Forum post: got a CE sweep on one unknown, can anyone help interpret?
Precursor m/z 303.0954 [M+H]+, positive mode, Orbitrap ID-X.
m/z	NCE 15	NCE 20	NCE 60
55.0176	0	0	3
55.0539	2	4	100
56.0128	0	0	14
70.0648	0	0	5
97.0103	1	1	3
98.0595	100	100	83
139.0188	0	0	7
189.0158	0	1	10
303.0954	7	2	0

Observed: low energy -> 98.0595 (C5H8NO+) base peak; high energy -> 55.0539 (C4H7+) base peak.
FORMULA	C13H13F3N2O3
SMILES	O=C(NC1(C(F)(F)F)Oc2ccccc2O1)N1CCCC1
NAME	N-[2-(trifluoromethyl)-1,3-benzodioxol-2-yl]pyrrolidine-1-carboxamide
